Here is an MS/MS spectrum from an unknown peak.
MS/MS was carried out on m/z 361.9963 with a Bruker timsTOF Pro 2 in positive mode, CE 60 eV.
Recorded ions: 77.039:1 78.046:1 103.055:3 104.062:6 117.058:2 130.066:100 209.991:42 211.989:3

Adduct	[M+H]+
Formula	C15H12BrN3OS
Smiles	n1nc(CN2CCc3ccc(Br)cc32)oc1-c1cccs1
